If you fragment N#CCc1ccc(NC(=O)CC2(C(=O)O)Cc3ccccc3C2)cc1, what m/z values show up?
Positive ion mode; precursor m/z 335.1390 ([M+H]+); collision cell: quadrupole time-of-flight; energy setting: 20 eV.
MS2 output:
abundant (> 30 %): m/z 289.134 [C19H17N2O+] / 317.131 [C20H17N2O2+]
less abundant (5–30 %): m/z 130.078 [C10H10+] / 131.083 / 133.073 / 133.077 [C8H9N2+] / 157.065 [C11H9O+] / 167.026 / 175.076 [C11H11O2+] / 290.143 [C19H18N2O+]
low abundance (≤ 5 %): m/z 106.067 [C7H8N+] / 129.070 [C10H9+] / 318.113 [C20H16NO3+]
